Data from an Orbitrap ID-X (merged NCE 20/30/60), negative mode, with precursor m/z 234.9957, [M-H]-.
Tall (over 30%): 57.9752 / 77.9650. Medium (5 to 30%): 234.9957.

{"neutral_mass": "236.0038", "formula": "C5H8N4O3S2", "fragments": "77.9650 NO2S-", "class": "Azoles / Thiadiazoles", "smiles": "CC(=O)N=c1sc(S(N)(=O)=O)nn1C", "name": "methazolamide"}
